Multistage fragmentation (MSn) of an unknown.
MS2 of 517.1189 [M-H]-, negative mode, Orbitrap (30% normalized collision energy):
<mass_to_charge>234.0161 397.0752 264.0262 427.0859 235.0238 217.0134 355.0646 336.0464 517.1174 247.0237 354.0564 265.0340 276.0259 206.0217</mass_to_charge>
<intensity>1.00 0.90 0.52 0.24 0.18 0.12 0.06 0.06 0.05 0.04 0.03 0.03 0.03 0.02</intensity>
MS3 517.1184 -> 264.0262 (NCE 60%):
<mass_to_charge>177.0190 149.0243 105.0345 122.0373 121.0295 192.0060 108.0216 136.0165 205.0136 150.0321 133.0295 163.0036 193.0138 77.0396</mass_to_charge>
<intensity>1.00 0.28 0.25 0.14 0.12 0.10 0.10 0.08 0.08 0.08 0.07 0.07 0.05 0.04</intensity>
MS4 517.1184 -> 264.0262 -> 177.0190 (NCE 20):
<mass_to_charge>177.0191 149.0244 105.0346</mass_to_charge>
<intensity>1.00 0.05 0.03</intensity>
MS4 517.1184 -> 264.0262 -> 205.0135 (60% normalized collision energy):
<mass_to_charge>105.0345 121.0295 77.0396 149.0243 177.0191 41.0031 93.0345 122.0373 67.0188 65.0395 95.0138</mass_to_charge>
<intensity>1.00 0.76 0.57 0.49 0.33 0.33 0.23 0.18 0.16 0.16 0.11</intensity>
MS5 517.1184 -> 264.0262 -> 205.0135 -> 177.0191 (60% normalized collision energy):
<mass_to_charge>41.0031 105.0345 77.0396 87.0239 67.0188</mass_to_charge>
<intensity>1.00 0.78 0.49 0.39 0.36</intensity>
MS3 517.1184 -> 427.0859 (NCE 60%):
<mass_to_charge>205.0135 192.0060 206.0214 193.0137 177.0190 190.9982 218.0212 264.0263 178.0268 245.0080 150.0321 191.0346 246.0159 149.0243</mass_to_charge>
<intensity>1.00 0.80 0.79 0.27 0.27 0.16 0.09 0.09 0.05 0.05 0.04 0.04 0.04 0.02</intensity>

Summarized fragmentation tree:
C21H25O15- -(C9H17O8)-> C12H8O7- -(C3H3O3)-> C9H5O4-
C21H25O15- -(C9H17O8)-> C12H8O7- -(C2H3O2)-> C10H5O5- -(CO)-> C9H5O4-
C21H25O15- -(C3H6O3)-> C18H19O12-
Candidate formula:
C21H26O15
Ontology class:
Coumarins and derivatives / Coumarin glycosides
Enter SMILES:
C1(CO)OC(c2c(O)c(OC3OC(CO)C(O)C(O)C3O)c3oc(=O)ccc3c2O)C(O)C(O)C1O
